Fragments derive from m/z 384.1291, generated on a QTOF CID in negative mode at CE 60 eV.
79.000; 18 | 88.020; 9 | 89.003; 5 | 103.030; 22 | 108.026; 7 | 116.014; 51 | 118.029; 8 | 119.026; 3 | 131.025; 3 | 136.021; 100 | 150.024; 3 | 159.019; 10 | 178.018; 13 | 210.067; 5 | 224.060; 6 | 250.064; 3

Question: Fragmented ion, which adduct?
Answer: [M-H]-
Question: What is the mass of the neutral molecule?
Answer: 385.1362
Question: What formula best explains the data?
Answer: C16H18F3N5O3
Question: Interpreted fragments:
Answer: 136.021 C7H3FNO-; 116.014 C7H2NO-; 103.030 C6H3N2-; 88.020 C6H2N-; 79.000 C2HF2O-
Question: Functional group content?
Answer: amide, methoxy, pyridine, trifluoromethyl
Question: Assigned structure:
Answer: COCc1nc2n(n1)CC(NC(=O)c1cccnc1OCC(F)(F)F)CC2
